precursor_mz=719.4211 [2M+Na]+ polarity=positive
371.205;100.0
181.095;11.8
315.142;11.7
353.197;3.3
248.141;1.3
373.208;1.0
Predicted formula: C18H28N4O3. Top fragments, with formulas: 371.205 C18H28N4NaO3+; 315.142 C14H20N4NaO3+; 181.095 C7H14N2NaO2+. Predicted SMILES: COCC1(C(N)=O)CCCN1C(=O)c1cc(C2CC2)n(C(C)(C)C)n1. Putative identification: 1-(1-tert-butyl-5-cyclopropyl-1H-pyrazole-3-carbonyl)-2-(methoxymethyl)pyrrolidine-2-carboxamide. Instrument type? Bruker timsTOF Pro 2. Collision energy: 60 eV. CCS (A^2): 270.8.
